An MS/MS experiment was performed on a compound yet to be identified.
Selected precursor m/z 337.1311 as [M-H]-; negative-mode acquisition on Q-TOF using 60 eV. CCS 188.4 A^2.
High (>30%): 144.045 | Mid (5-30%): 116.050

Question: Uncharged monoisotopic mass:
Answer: 338.1379
Question: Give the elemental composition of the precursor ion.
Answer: C18H17N4O3-
Question: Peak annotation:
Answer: 144.045 C9H6NO-, 116.050 C8H6N-
Question: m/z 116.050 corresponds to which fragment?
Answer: C8H6N-
Question: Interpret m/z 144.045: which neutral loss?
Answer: C9H11N3O2
Question: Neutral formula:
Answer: C18H18N4O3
Question: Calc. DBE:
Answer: 12
Question: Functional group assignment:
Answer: amide, benzene ring, pyridine, piperidine
Question: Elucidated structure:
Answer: Cc1noc(C2CCN(C(=O)c3cc4ccccc4c(=O)[nH]3)CC2)n1
